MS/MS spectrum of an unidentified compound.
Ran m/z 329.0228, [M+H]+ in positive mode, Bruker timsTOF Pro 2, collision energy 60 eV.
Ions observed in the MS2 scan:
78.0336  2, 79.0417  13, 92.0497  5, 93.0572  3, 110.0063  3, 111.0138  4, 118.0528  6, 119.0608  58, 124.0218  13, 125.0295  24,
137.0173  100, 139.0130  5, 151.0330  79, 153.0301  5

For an [M+H]+ ion, the uncharged species has mass 329.0228 - 1.0073 = 328.0155 Da.
Taking C13H10F2N2O2S2 from the 116 candidates at 10 ppm (+1.1 ppm error, RDBE 9).
Candidate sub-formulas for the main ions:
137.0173 C6H5N2S+, loss of C7H6F2O2S
125.0295 C6H7NS+, loss of C7H4F2NO2S
124.0218 C6H6NS+, loss of C7H5F2NO2S
119.0608 C7H7N2+, loss of C6H4F2O2S2
118.0528 C7H6N2+, loss of C6H5F2O2S2
111.0138 C5H5NS+, loss of C8H6F2NO2S
79.0417 C5H5N+, loss of C8H6F2NO2S2
Note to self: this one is O=S(=O)(c1ccc(F)cc1F)N1CCSc2ccncc21, C13H10F2N2O2S2.
